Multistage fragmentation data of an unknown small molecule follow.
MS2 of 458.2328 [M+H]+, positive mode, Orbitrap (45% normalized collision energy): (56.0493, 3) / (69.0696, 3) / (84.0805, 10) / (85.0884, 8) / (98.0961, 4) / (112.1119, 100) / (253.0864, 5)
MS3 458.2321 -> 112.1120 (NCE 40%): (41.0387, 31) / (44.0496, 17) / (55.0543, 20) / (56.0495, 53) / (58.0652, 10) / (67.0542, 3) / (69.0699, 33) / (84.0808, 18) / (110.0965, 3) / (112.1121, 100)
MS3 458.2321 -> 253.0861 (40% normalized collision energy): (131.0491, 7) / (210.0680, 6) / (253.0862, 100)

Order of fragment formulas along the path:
C29H32NO4+ -(C22H18O4)-> C7H14N+
C29H32NO4+ -(C13H19NO)-> C16H13O3+
Formula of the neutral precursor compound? C29H31NO4
What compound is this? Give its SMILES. CC1=C(c2ccc(O)cc2)C(c2ccc(OCCN3CCCCC3)cc2)Oc2cc(O)ccc21
Name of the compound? rac-Acolbifene
